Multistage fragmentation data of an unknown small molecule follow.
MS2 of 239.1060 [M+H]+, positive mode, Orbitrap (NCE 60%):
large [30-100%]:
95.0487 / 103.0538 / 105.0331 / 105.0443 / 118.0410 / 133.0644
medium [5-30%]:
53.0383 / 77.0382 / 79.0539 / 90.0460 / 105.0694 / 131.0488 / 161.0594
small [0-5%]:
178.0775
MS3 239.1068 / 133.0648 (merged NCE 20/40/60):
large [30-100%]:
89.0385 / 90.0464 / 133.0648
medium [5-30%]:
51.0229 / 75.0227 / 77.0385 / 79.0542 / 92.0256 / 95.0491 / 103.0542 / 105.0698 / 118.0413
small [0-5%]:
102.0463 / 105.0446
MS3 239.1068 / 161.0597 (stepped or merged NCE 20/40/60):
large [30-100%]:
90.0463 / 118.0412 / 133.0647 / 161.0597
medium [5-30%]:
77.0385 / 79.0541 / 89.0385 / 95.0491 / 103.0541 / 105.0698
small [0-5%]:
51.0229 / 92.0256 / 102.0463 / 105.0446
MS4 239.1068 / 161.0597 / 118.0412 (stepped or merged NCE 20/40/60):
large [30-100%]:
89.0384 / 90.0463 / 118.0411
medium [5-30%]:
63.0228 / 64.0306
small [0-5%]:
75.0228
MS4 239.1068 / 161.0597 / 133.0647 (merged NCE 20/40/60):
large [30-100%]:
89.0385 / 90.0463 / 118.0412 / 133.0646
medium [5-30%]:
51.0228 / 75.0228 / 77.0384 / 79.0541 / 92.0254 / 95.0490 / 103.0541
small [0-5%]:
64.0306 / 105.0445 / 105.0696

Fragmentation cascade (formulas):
C16H15O2+, minus C7H6O gives C9H9O+
C16H15O2+, minus C6H6 gives C10H9O2+, minus C2H3O gives C8H6O+
C16H15O2+, minus C6H6 gives C10H9O2+, minus CO gives C9H9O+
Formula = C16H14O2
Class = Linear 1,3-diarylpropanoids
Smiles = c1ccc(C(=O)C=Cc2ccc(OC)cc2)cc1
Name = 4-Methoxychalcone
Reported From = Ficus lyrata
